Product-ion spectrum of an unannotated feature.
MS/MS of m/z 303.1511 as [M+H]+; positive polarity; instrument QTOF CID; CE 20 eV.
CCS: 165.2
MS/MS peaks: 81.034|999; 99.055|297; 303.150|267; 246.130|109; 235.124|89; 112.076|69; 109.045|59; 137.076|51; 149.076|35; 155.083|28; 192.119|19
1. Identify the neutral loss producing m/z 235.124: C4H4O
2. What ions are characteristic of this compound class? 109.045 = fluorobenzyl
3. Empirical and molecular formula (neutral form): C17H19FN2O2
4. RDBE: 9
5. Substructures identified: urea; benzene ring; furan; aryl fluoride
6. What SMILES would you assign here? CN(Cc1ccco1)C(=O)NCC1(c2ccccc2F)CC1
